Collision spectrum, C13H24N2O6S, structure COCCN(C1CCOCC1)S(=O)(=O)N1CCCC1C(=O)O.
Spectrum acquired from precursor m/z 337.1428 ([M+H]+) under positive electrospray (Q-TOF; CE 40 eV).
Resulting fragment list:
67.0547 5
68.0501 5
70.0657 76
73.0523 4
85.0655 27
86.0608 5
87.0673 3
88.0760 19
116.0709 30
128.0706 4
134.0278 3
138.0231 8
150.0223 100
152.0371 3
175.0537 13
194.0487 3
207.0806 11
